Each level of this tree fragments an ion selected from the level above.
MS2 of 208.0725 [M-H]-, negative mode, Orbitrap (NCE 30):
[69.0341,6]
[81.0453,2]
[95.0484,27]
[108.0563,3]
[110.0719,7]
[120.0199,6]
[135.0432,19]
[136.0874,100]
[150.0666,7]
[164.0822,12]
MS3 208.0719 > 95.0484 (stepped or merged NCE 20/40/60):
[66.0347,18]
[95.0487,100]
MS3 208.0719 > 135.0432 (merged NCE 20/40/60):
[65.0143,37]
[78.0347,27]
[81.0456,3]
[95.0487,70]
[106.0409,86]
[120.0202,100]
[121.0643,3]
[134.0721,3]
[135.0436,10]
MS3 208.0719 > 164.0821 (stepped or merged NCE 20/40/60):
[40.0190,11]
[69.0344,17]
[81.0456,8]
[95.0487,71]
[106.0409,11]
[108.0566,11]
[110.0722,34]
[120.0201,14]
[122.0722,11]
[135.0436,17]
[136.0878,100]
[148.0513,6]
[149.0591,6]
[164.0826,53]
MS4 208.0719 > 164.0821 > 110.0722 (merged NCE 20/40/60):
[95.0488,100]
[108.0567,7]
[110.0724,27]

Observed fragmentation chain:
C9H10N3O3- -(C5H5O3)-> C4H5N3-
C9H10N3O3- -(C3H5O2)-> C6H5N3O-
C9H10N3O3- -(CO2)-> C8H10N3O- -(C3H2O)-> C5H8N3-
Formula	C9H11N3O3
Smiles	Cc1cc2n(n1)CCC(=O)N2CC(=O)O
